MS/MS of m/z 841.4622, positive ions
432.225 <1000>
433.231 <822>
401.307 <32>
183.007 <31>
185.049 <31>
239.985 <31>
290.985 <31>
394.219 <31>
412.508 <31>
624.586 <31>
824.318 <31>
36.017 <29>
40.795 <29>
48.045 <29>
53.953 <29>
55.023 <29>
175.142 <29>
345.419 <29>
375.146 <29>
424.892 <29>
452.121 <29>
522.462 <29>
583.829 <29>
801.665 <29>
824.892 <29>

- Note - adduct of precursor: [2M+Na]+
- Which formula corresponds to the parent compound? C24H31N3O3
- Assign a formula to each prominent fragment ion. 432.225 C24H31N3NaO3+
- Translate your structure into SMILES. COc1ccc(C(=O)NC(C)C2(N3CCOCC3)CCCC2)cc1-c1ccccn1
- Instrument: Bruker timsTOF Pro 2
- Collision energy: 20 eV
- CCS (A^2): 287.9
